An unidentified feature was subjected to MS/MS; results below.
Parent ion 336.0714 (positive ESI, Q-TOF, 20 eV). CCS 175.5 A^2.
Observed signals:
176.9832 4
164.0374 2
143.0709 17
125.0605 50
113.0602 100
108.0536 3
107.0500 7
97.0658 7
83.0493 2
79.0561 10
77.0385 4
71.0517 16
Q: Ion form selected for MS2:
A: [M+H]+
Q: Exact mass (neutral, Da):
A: 335.0639
Q: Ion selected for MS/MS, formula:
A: C13H16F2NO5S+
Q: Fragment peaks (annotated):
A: 143.0709 C7H11O3+, 113.0602 C6H9O2+, 97.0658 C6H9O+, 77.0385 C6H5+
Q: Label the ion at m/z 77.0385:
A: C6H5+
Q: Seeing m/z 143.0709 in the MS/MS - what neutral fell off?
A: C6H5F2NO2S
Q: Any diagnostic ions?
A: 77.0385 = phenyl
Q: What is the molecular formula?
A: C13H15F2NO5S
Q: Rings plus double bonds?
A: 6
Q: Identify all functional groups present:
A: carboxylic acid; sulfonamide; benzene ring; aryl fluoride
Q: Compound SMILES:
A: O=C(O)CC1(NS(=O)(=O)c2ccc(F)c(F)c2)CCOCC1
Q: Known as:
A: 2-[4-(3,4-difluorobenzenesulfonamido)oxan-4-yl]acetic acid
